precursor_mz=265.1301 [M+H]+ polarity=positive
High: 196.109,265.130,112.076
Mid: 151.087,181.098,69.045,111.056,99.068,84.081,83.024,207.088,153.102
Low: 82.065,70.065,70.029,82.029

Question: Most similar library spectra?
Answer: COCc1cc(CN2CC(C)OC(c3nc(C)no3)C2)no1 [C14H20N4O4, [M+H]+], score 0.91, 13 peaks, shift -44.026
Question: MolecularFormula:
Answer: C12H16N4O3
Question: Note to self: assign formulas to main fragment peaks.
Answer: 196.109 C9H14N3O2+; 181.098 C9H13N2O2+; 151.087 C8H11N2O+; 112.076 C6H10NO+; 69.045 C3H5N2+
Question: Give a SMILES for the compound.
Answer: Cc1noc(C2CN(Cc3ccon3)CC(C)O2)n1
Question: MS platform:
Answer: Bruker timsTOF Pro 2
Question: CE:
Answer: stepped 20/40/60 eV
Question: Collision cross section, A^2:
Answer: 155.0
